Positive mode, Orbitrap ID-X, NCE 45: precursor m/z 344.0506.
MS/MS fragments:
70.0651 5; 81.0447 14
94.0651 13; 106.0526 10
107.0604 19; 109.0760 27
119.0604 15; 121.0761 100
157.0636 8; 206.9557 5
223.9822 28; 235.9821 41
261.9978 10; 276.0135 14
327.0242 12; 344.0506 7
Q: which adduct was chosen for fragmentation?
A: [M+H]+
Q: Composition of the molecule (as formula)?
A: C15H14BrN5
Q: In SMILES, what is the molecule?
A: Brc1ccc2ncnc(N3CC(Cn4ccnc4)C3)c2c1
